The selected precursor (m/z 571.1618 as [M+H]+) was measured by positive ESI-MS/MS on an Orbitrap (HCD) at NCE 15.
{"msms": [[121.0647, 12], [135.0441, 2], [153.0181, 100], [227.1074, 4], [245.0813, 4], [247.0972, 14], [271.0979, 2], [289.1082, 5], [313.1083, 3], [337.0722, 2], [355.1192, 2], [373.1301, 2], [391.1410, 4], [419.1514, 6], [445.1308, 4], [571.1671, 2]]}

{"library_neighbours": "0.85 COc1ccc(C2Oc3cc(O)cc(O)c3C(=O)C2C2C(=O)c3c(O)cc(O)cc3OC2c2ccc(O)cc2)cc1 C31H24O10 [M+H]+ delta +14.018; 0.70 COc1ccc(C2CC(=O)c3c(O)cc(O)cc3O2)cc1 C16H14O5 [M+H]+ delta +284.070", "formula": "C32H26O10", "precursor_ion": "C32H27O10+"}
